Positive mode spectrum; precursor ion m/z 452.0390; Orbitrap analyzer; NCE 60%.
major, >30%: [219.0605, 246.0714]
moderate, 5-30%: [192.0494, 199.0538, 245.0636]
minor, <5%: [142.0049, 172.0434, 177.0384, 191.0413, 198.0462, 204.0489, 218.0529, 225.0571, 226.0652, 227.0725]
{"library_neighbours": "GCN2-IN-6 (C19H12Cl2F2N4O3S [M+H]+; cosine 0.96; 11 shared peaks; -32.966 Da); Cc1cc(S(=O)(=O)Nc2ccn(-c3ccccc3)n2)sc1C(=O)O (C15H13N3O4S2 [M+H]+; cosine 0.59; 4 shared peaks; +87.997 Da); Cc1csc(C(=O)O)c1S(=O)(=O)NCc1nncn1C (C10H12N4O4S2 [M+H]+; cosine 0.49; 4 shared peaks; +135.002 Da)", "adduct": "[M+H]+", "formula": "C18H12ClF2N5O3S", "name": "GCN2iB", "smiles": "n1cc(C#Cc2c(F)ccc(NS(=O)(=O)c3cc(Cl)cnc3OC)c2F)cnc1N"}
